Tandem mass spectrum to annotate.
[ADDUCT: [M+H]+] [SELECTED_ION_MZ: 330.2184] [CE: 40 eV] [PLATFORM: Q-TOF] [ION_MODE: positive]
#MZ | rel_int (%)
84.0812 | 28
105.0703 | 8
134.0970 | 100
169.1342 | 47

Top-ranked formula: C19H27N3O2. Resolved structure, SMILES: Cc1cccc(C)c1NCC(=O)N1CCCC(N2CCCC2=O)C1.
